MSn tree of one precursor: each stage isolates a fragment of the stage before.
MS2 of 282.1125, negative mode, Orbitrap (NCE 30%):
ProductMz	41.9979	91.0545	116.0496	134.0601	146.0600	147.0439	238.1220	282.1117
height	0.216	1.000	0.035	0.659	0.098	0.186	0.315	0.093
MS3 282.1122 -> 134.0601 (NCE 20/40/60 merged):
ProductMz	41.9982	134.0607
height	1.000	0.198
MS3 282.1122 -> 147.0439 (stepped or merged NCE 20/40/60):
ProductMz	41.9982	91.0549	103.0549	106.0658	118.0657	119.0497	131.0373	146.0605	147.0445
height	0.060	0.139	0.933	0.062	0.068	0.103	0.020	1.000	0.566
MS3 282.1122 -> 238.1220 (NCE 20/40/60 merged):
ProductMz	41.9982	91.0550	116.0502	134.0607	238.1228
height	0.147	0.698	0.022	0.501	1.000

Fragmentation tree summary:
C17H16NO3- -(C9H8O2)-> C8H8NO-
C17H16NO3- -(CO2)-> C16H16NO-
1. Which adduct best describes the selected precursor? [M-H]-
2. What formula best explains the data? C17H17NO3
3. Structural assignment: c1(CC(NC(=O)c2ccc(C)cc2)C(=O)O)ccccc1
